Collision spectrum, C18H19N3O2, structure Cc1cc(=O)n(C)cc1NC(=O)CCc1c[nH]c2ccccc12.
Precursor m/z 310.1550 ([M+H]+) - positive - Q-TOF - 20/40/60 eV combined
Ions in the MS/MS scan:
(77.0388,36)
(94.0654,47)
(95.0607,47)
(96.0685,50)
(98.0604,40)
(103.0545,44)
(122.0601,34)
(124.0633,118)
(130.0655,785)
(138.0791,64)
(139.0871,563)
(165.0661,154)
(179.0821,56)
(181.0980,136)
(310.1559,999)
CCS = 170.1
